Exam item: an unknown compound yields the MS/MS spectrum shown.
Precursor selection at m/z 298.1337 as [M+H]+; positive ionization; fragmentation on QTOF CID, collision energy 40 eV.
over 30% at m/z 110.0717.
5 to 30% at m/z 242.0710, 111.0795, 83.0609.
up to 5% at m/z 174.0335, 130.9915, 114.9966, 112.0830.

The [M+H]+ assignment implies a neutral mass of 298.1337 - 1.0073 = 297.1264 Da.
27 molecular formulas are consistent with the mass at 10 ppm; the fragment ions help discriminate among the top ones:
C12H19N5O2S +1.6 ppm, 99%
C10H21FN3O4P +3.5 ppm, 99%
C10H24N3O3PS -4.0 ppm, 99%
Fragment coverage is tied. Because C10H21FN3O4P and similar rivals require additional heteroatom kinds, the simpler C12H19N5O2S is chosen (+1.6 ppm; RDBE 6).
Proposed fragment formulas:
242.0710 C8H12N5O2S+, loss of butene (C4H8)
174.0335 C5H8N3O2S+, loss of C7H12N2
130.9915 C3H3N2O2S+, loss of C9H17N3
110.0717 C5H8N3+, loss of C7H12N2O2S
83.0609 C4H7N2+, loss of C8H13N3O2S
The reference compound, Cc1cc(NS(=O)(=O)c2cnn(C(C)(C)C)c2)n(C)n1, has the formula C12H19N5O2S.
